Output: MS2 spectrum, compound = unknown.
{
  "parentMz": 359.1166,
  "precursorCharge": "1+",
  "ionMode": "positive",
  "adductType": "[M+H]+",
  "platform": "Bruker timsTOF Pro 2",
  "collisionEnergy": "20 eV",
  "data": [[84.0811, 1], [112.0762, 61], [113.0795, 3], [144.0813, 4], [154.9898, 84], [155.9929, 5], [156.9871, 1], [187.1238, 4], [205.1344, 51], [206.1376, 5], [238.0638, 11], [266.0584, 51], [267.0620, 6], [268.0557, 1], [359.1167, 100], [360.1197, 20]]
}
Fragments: 266.0584 C13H13ClNO3+, 238.0638 C12H13ClNO2+, 205.1344 C12H17N2O+, 187.1238 C12H15N2+, 154.9898 C7H4ClO2+, 144.0813 C10H10N+, 112.0762 C6H10NO+
Formula: C19H19ClN2O3
Rdbe: 11
Smiles: O=C(Nc1ccccc1)C1CCN(C(=O)c2ccc(O)c(Cl)c2)CC1
